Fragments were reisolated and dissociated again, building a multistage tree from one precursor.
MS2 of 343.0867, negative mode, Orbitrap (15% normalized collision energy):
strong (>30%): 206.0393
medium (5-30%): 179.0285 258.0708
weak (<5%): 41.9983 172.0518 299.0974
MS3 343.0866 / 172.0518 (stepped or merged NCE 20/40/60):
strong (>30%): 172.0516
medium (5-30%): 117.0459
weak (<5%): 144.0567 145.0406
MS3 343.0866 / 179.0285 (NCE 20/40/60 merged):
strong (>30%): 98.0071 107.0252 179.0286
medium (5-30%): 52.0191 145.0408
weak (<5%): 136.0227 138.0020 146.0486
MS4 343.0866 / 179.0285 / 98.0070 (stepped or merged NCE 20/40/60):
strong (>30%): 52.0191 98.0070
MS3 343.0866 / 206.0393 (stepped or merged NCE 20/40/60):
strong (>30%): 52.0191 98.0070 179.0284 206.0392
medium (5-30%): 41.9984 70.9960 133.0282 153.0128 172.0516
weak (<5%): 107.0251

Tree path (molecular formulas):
C16H15N4O3S-, minus C7H9NO2S gives C9H6N3O-
C16H15N4O3S-, minus C8H8N2O2 gives C8H7N2OS-, minus C4H3NO gives C4H4NS-
C16H15N4O3S-, minus C7H7NO2 gives C9H8N3OS-
{"adduct": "[M-H]-", "formula": "C16H16N4O3S", "smiles": "Cc1csc(CNC(=O)C2CC(C(=O)O)=NN2c2ccccc2)n1"}
